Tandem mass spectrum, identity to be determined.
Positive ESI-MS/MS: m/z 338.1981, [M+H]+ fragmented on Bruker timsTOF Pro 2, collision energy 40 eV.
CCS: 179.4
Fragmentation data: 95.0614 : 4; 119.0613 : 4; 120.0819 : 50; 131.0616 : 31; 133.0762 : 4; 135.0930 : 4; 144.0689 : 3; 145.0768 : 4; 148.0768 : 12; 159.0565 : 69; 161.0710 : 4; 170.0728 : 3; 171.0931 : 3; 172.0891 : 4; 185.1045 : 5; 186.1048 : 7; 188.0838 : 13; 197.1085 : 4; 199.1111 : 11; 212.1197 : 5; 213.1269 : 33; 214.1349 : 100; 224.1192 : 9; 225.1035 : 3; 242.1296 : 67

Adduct [M+H]+ -> M = 338.1981 - 1.0073 = 337.1908 Da
At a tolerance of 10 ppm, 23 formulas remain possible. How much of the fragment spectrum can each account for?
C11H25ClFN9 +0.8 ppm, 64%
C19H23N5O +1.7 ppm, 99%
C16H24FN5O2 -1.7 ppm, 80%
C17H28N3O2P -3.2 ppm, 79%
C16H27N5OS -8.3 ppm, 79%
Of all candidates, C19H23N5O explains the product ions best (+1.7 ppm, RDBE 11).
The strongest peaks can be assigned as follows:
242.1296 C14H16N3O+, loss of C5H8N2
224.1192 C14H14N3+, loss of C5H10N2O
214.1349 C13H16N3+, loss of C6H8N2O
188.0838 C10H10N3O+, loss of C9H14N2
159.0565 C9H7N2O+, loss of C10H17N3
131.0616 C8H7N2+, loss of C11H17N3O
120.0819 C8H10N+, loss of C11H14N4O
Cleaved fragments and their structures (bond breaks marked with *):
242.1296 *CC1CCCN1Cc1cc(=O)n2ccccc2n1
188.0838 *CN(*)Cc1cc(=O)n2ccccc2n1
159.0565 *Cc1cc(=O)n2ccccc2n1
Which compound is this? 2-({2-[(3,5-dimethyl-1H-pyrazol-1-yl)methyl]pyrrolidin-1-yl}methyl)-4H-pyrido[1,2-a]pyrimidin-4-one, C19H23N5O, SMILES Cc1cc(C)n(CC2CCCN2Cc2cc(=O)n3ccccc3n2)n1.
